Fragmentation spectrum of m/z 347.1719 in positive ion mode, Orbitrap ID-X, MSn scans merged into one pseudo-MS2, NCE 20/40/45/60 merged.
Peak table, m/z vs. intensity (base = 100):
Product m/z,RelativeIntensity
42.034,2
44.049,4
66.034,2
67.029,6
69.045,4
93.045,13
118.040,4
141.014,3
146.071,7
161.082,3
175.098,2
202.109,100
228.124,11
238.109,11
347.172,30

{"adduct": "[M+H]+", "neutral_mass": "346.1654", "precursor_ion": "C18H19N8+", "fragments": "228.124 C12H14N5+; 202.109 C10H12N5+; 146.071 C8H8N3+; 118.040 C6H4N3+; 93.045 C5H5N2+; 69.045 C3H5N2+; 67.029 C3H3N2+; 44.049 C2H6N+", "formula": "C18H18N8", "rdbe": "14", "groups": "nitrile; pyridine; piperazine; pyrazole; pyrimidine", "smiles": "n1(-c2cc(N3CCN(c4cnccc4C#N)CC3)nc(C)n2)cccn1"}
